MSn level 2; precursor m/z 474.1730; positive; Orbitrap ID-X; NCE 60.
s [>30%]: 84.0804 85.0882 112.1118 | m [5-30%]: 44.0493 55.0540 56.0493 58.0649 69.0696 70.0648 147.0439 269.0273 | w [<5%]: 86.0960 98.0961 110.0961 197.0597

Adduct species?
[M+H]+
What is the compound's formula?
C28H27NO4S
Structure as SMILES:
O=C(c1ccc(OCCN2CCCCC2)cc1)c1c(-c2ccc(O)cc2)sc2cc(O)ccc12
Compound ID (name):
raloxifene
